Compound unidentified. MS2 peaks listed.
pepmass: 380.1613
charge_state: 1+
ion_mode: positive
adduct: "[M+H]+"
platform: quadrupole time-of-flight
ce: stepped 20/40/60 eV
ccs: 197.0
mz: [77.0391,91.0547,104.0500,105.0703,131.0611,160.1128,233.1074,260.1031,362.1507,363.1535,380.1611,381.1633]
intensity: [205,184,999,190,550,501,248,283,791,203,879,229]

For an [M+H]+ ion, the uncharged species has mass 380.1613 - 1.0073 = 379.1540 Da.
Candidates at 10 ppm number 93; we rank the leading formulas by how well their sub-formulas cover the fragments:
C14H21N9O2S +0.3 ppm, 90%
C21H21N3O4 +2.2 ppm, 90%
C11H19F2N9O4 +3.2 ppm, 90%
Candidate C21H21N3O4 preferred (+2.2 ppm, RDBE 13); candidates such as C14H21N9O2S achieve the same coverage only with more heteroatom kinds.
Key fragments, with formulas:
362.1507 C21H20N3O3+, loss of water (H2O)
260.1031 C13H14N3O3+, loss of C8H8O
160.1128 C11H14N+, loss of C10H8N2O4
131.0611 C8H7N2+, loss of C13H15NO4
105.0703 C8H9+, loss of C13H13N3O4
104.0500 C7H6N+, loss of C14H16N2O4
77.0391 C6H5+, loss of C15H17N3O4; phenyl
Hence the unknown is CC1CN(C(=O)Cn2nc(-c3ccccc3)oc2=O)CC(c2ccccc2)O1, corresponding to C21H21N3O4.
